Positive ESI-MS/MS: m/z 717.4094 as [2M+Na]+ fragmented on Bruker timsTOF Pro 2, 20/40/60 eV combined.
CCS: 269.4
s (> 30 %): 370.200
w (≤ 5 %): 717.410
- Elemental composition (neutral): C20H29NO4
